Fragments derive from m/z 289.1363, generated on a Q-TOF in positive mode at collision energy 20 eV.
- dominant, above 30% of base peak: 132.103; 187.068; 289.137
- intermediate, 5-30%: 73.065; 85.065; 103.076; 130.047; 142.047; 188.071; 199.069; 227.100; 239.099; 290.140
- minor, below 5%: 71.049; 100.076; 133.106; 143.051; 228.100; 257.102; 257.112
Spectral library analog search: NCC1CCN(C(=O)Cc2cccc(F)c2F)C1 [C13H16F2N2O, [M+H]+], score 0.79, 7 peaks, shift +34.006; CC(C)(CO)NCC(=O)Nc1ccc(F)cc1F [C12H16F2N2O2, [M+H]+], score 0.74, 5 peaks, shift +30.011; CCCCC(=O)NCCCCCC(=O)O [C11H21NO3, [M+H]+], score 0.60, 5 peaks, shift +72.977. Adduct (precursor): [M+H]+. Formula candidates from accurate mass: C13H18F2N2O3 (+1.6 ppm), C11H23F2O4P (-4.1 ppm), C11H15F3N6 (-7.0 ppm); 27 CHNOPSFCl formulas within 10 ppm. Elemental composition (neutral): C13H18F2N2O3. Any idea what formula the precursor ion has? C13H19F2N2O3+. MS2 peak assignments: 239.099 C12H13F2N2O+, 227.100 C11H13F2N2O+, 199.069 C9H9F2N2O+, 187.068 C8H9F2N2O+, 142.047 C7H6F2N+, 132.103 C6H14NO2+, 130.047 C6H6F2N+, 103.076 C5H11O2+. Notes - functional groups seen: amide, alcohol, methoxy, secondary amine, benzene ring, aryl fluoride. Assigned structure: COCC(C)(CO)NCC(=O)Nc1ccc(F)cc1F.
